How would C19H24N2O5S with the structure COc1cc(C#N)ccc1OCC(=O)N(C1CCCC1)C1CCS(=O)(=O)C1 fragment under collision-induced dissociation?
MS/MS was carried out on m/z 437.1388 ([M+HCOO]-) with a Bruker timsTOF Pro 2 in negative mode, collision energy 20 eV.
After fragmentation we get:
|idx|m/z (Th)|rel_int|Annotation|
|:---|:---|:---|:---|
|1|133.0144|6||
|2|148.0405|58|C8H6NO2-|
|3|162.0554|24|C9H8NO2-|
|4|213.1033|51|C13H13N2O-|
|5|241.0974|27|C14H13N2O2-|
|6|273.1242|100|C15H17N2O3-|
|7|377.1157|8|C18H21N2O5S-|
|8|437.1393|14||
